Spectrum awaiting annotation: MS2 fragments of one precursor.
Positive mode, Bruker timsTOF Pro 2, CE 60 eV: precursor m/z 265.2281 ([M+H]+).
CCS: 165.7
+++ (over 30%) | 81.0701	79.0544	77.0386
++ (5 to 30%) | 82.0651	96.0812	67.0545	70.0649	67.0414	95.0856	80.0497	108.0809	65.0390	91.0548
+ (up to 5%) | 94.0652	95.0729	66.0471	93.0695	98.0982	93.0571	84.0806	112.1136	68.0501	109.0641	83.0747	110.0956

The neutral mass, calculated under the [M+H]+ assumption, is 265.2281 - 1.0073 = 264.2208 Da.
Q: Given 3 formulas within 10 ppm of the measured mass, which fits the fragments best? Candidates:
C13H29FN2O2 -1.8 ppm, 0%
C16H28N2O +2.5 ppm, 100%
C9H25FN8 +8.3 ppm, 7%
Best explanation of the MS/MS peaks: C16H28N2O (+2.5 ppm, RDBE 4).
Fragment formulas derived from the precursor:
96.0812 C6H10N+, loss of C10H19NO
82.0651 C5H8N+, loss of C11H21NO
81.0701 C6H9+, loss of C10H20N2O
79.0544 C6H7+, loss of C10H22N2O
77.0386 C6H5+, loss of C10H24N2O
Which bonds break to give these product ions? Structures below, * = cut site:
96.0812 *C1CCC(N)CC1
82.0651 *C1CCCCN1*
Identified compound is (1r,4r)-4-(2-cyclobutylpiperidine-1-carbonyl)cyclohexan-1-amine; C16H28N2O; NC1CCC(C(=O)N2CCCCC2C2CCC2)CC1
